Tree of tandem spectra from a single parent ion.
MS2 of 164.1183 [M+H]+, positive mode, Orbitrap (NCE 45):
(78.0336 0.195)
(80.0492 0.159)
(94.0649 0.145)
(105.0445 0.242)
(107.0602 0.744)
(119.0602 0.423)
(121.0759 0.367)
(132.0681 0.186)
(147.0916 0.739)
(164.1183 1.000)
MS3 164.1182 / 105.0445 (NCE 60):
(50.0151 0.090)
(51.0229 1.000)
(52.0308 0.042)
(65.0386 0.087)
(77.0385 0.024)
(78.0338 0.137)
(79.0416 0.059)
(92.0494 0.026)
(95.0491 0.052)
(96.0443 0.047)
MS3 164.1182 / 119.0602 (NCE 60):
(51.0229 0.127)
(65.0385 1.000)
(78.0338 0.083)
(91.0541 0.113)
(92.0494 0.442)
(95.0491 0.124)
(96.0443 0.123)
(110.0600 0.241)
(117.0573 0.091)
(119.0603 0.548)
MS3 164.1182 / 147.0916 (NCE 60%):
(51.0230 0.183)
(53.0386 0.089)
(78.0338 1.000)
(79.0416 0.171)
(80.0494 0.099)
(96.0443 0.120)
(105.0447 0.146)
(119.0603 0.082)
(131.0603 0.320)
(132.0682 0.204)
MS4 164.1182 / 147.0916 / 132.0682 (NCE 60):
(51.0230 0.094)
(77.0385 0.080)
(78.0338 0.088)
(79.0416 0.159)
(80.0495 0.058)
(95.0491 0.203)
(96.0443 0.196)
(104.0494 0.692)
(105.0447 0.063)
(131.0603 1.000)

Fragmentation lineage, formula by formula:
C9H14N3+, minus C3H9N gives C6H5N2+
C9H14N3+, minus C2H7N gives C7H7N2+
C9H14N3+, minus H3N gives C9H11N2+, minus CH3 gives C8H8N2+
{"formula": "C9H13N3", "smiles": "NC1CCN(c2cccnc2)C1"}
